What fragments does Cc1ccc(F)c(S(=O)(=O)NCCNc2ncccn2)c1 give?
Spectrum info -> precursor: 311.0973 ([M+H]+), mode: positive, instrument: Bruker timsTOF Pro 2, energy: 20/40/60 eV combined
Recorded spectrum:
(79.029 10%)[C4H3N2+] (80.050 16%) (81.046 6%) (83.030 9%) (95.061 16%) (96.057 17%) (108.056 8%)[C5H6N3+] (109.046 31%)[C7H6F+] (122.072 91%)[C6H8N3+] (173.007 9%)[C7H6FO2S+] (216.050 5%)[C9H11FNO2S+] (311.098 100%)[C13H16FN4O2S+]
CCS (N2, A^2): 164.8
